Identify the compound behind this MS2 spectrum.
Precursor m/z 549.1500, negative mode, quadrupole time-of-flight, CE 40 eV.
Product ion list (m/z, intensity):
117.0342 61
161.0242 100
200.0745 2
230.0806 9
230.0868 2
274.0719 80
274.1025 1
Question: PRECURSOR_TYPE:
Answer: [2M-H]-
Question: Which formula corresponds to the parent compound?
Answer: C14H13NO5
Question: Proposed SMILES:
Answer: C1OCCN(C(=O)c2cc3ccccc3o2)C1C(=O)O
Question: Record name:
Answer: 4-(1-benzofuran-2-carbonyl)morpholine-3-carboxylic acid
